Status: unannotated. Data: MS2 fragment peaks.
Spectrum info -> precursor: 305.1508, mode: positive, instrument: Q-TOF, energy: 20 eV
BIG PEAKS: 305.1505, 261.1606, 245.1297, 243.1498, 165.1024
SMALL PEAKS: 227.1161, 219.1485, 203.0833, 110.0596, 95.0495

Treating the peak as [M+H]+ leaves a neutral of 305.1508 - 1.0073 = 304.1435 Da.
There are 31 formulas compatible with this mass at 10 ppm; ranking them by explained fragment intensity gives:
C16H20N2O4 +4.0 ppm, 100%
C10H21N6O3P +7.4 ppm, 100%
C9H17FN8O3 +9.1 ppm, 100%
C13H21FN2O5 +0.2 ppm, 99%
C9H20N8O2S +1.7 ppm, 99%
Equal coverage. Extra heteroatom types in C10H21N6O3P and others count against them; C16H20N2O4 stands (+4.0 ppm, RDBE 8).
Fragments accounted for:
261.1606 C15H21N2O2+, loss of carbon dioxide (CO2)
245.1297 C14H17N2O2+, loss of C2H4O2
243.1498 C15H19N2O+, loss of CH2O3
165.1024 C9H13N2O+, loss of C7H8O3
Observed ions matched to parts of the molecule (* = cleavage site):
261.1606 *C1(C(=O)Nc2cccc(N(C)C(C)=O)c2)CCCC1
165.1024 *Nc1cccc(N(C)C(C)=O)c1
This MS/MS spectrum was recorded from CC(=O)N(C)c1cccc(NC(=O)C2(C(=O)O)CCCC2)c1, which has the formula C16H20N2O4.
